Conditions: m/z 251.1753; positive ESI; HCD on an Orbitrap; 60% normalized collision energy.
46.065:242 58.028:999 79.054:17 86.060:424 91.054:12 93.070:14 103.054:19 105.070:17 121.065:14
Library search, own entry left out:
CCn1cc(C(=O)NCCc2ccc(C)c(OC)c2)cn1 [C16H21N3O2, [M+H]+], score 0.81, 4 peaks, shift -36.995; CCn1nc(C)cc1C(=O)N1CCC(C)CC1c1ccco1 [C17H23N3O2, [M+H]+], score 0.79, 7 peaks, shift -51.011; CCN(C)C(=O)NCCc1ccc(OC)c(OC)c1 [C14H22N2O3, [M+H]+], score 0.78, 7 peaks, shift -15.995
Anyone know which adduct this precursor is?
[M+H]+
Proposed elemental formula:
C14H22N2O2
Ontology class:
Phenoxy compounds
Canonical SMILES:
CCN(C)C(=O)Oc1cccc(C(C)N(C)C)c1
Which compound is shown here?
rivastigmine
